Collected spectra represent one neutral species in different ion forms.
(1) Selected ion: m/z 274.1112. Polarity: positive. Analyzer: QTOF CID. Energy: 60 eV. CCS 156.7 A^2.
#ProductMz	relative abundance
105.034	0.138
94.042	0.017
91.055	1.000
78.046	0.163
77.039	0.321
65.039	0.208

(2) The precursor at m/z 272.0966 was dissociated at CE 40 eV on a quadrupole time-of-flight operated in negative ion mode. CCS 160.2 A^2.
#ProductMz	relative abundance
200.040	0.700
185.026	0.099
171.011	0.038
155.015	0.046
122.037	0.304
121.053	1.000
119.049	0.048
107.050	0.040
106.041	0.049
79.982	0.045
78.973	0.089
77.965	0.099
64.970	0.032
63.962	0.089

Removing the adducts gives 273.1039 from 274.1112 as [M+H]+; 273.1039 from 272.0966 as [M-H]-.
1. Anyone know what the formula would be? C12H19NO4S
2. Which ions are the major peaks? from the [M-H]- precursor, 119.049 C8H7O-; 106.041 C7H6O-; 78.973 HNO2S-; 77.965 NO2S-; 63.962 O2S-
3. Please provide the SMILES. c1cc(OC)c(S(=O)(=O)NC(CC)CO)cc1C
4. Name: N-(1-hydroxybutan-2-yl)-2-methoxy-5-methylbenzene-1-sulfonamide
